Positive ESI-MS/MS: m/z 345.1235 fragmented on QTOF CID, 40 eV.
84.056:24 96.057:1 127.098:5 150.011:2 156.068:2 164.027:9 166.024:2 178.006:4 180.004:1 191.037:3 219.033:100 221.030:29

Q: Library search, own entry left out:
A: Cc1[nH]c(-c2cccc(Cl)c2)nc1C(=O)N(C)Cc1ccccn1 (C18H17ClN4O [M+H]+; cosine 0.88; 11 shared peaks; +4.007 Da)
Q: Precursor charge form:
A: [M+H]+
Q: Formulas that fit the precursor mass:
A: C16H17ClN6O (+2.9 ppm), C11H22F2N4O2S2 (+2.9 ppm), C17H20N4S2 (+9.5 ppm); 82 CHNOPSFCl formulas within 10 ppm
Q: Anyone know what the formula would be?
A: C16H17ClN6O
Q: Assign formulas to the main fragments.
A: 219.033 C11H8ClN2O+, 127.098 C5H11N4+, 84.056 C3H6N3+
Q: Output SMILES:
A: n1(C)ncnc1CN(C)C(=O)c1nc(-c2cccc(Cl)c2)[nH]c1C
